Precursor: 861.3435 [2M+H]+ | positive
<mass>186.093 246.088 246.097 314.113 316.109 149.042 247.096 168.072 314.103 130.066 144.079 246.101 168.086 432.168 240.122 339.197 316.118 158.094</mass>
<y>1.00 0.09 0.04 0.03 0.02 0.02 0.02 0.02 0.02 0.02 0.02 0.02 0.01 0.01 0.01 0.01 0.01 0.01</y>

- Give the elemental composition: C21H26N4O4S
- What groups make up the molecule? amide, sulfonamide, benzene ring, indole, piperazine
- Report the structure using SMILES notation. Cc1noc(C)c1S(=O)(=O)N1CCN(C(=O)CCCc2c[nH]c3ccccc23)CC1
- Which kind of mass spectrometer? Bruker timsTOF Pro 2
- CE: 60 eV
- CCS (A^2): 289.2
